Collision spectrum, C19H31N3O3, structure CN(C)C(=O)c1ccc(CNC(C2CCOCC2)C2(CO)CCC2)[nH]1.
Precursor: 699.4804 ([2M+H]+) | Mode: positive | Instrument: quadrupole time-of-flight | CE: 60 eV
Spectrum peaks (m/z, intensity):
M/Z          Rel. Int.
=========================
106.0297     2.9
121.1018     9.0
135.1167     2.1
147.1167     5.2
151.0871     76.2
165.1288     2.3
200.1652     100.0
CCS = 254.9
